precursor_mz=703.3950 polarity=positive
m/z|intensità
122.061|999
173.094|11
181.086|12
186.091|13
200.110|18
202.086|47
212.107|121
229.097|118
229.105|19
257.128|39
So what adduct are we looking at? [2M+H]+. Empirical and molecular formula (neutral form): C21H25N3O2. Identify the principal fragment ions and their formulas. 229.097 C13H13N2O2+; 212.107 C14H14NO+; 122.061 C7H8NO+. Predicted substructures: amide, methoxy, benzene ring, indole, piperidine. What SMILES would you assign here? COc1ccc2[nH]cc(C3CCN(C(=O)c4c(C)ccn4C)CC3)c2c1. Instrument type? Bruker timsTOF Pro 2. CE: 60 eV. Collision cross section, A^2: 277.1.
